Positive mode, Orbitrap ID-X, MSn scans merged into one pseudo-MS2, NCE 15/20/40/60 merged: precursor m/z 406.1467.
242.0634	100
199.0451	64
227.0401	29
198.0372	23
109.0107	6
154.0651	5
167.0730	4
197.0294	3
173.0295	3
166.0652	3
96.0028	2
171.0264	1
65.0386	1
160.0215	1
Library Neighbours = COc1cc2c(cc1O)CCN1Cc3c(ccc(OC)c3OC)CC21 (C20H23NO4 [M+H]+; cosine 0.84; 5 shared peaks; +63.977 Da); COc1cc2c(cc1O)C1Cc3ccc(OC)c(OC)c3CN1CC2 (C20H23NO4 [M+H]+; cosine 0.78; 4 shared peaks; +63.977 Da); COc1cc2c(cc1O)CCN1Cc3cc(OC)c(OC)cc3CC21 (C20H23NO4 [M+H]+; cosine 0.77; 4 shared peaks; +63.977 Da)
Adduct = [M+H-H2O]+
Neutral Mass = 423.1504
Candidate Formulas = C14H23F2N7O4S (-0.1 ppm), C24H25NO4S (-1.0 ppm), C25H18FN5O (+1.1 ppm); 88 CHNOPSFCl formulas within 5 ppm
Formula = C24H25NO4S
Fragments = 242.0634 C14H12NOS+, 109.0107 C6H5S+
Rdbe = 13
Smiles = COc1ccc(C(=O)CC(Sc2ccccc2N)c2ccc(OC)c(OC)c2)cc1
